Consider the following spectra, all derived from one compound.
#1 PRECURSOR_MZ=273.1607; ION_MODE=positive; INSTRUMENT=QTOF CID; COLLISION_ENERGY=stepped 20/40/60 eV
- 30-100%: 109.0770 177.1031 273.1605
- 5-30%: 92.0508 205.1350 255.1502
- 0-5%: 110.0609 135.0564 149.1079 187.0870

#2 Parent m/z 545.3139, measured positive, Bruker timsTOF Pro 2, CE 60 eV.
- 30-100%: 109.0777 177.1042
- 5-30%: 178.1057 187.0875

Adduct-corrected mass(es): 272.1534 from 273.1607 as [M+H]+; 272.1533 from 545.3139 as [2M+H]+.
Write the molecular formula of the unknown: C16H20N2O2. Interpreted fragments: from the [M+H]+ precursor, 255.1502 C16H19N2O+; 205.1350 C12H17N2O+; 177.1031 C10H13N2O+; 109.0770 C6H9N2+; 92.0508 C6H6N+. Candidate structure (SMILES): O=C(Nc1cccc(NC(=O)C2CC2)c1)C1CCCC1.
